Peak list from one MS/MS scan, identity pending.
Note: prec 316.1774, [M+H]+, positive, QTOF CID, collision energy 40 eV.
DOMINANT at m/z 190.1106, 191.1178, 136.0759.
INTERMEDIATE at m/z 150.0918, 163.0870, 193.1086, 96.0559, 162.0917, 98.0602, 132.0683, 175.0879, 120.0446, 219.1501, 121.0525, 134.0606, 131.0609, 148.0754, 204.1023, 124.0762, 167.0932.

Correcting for [M+H]+, the parent compound comes out at 316.1774 - 1.0073 = 315.1701 Da.
We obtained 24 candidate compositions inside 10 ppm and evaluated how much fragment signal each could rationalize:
C13H22FN5O3 -1.7 ppm, 96%
C16H21N5O2 +1.9 ppm, 97%
C14H26N3O3P -3.3 ppm, 90%
C11H22ClN9 +4.6 ppm, 75%
C13H25N5O2S -8.8 ppm, 93%
Formula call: C16H21N5O2 | +1.9 ppm | RDBE 9
Breaking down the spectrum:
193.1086 C9H13N4O+, loss of C7H9NO
191.1178 C11H15N2O+, loss of C5H7N3O
190.1106 C9H12N5+, loss of C7H10O2
163.0870 C9H11N2O+, loss of C7H11N3O
162.0917 C10H12NO+, loss of C6H10N4O
150.0918 C9H12NO+, loss of C7H10N4O
136.0759 C8H10NO+, loss of C8H12N4O
98.0602 C5H8NO+, loss of C11H14N4O
96.0559 C4H6N3+, loss of C12H16N2O2
Assign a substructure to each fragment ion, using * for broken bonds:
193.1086 *CCN(CC*)C(=O)C(C)n1cncn1
191.1178 *N1CCN(c2ccccc2OC)CC1
96.0559 *C(C)n1cncn1
What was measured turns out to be COc1ccccc1N1CCN(C(=O)C(C)n2cncn2)CC1, i.e. C16H21N5O2.
